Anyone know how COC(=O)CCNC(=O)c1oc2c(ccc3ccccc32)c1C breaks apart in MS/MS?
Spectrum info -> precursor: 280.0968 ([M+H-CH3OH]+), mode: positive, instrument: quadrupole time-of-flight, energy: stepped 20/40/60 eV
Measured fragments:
# Product m/z|INTENSITY %|assignment
127.054|3|
151.054|4|C12H7+
152.062|25|C12H8+
153.070|45|C12H9+
165.070|3|C13H9+
209.060|100|C14H9O2+
238.087|4|C15H12NO2+
280.097|3|C17H14NO3+
